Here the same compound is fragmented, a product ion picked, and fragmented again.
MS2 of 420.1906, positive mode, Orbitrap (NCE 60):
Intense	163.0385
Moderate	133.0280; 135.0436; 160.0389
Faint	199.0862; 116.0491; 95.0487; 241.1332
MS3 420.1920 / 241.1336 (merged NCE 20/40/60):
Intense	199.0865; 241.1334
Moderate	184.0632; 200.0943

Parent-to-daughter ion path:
C24H26N3O4+, minus C9H9NO3 gives C15H17N2O+
Which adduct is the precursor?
[M+H]+
Write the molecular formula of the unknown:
C24H25N3O4
Resolved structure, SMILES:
COC(=O)c1ccccc1C(=O)N1CCCC(Cc2nc(-c3ccccc3C)no2)C1
